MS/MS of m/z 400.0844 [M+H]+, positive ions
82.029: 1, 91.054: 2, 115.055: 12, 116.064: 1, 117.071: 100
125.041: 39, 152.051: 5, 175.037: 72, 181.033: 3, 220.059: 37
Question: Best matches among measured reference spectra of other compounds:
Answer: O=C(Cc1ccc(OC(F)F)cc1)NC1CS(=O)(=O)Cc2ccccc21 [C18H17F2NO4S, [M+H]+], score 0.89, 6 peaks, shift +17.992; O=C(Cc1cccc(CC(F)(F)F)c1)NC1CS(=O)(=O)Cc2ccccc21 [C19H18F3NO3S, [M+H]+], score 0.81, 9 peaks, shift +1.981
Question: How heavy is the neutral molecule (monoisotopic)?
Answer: 399.0752
Question: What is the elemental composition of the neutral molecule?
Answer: C18H16F3NO4S
Question: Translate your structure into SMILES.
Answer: O=C(Cc1ccc(OC(F)F)c(F)c1)NC1CS(=O)(=O)Cc2ccccc21
Question: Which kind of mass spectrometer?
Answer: Bruker timsTOF Pro 2
Question: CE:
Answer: 40 eV
Question: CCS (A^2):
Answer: 188.5
